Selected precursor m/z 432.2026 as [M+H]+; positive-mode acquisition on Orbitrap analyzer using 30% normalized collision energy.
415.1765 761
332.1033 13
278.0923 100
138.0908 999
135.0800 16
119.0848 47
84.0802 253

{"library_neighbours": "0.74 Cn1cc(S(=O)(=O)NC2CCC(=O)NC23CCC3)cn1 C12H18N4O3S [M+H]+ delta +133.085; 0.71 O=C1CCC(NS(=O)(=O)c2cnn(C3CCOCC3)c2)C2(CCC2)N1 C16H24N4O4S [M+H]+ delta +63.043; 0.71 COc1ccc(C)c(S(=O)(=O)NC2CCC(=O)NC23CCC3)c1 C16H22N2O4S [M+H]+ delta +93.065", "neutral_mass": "431.1957", "formula": "C24H25N5O3", "neutral_losses": "H3N (ammonia) to 415.1765", "smiles": "C=CC(=O)N1CCCC(n2nc(-c3ccc(Oc4ccccc4)cc3)c(C(N)=O)c2N)C1", "name": "Btk inhibitor 2"}
